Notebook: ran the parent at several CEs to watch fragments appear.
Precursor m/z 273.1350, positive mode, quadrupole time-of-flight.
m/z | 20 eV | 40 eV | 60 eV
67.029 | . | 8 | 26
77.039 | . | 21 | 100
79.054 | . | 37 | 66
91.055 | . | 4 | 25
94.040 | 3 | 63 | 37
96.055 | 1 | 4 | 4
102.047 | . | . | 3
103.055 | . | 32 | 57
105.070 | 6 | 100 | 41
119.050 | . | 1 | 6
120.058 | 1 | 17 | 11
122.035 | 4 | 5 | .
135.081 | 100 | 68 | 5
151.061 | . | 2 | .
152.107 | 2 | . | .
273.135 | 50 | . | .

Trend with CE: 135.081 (C9H11O+) dominant early, 77.039 (C6H5+) dominant late.
adduct	[M+H]+
formula	C14H16N4O2
smiles	COc1ccccc1CCNC(=O)c1nccnc1N
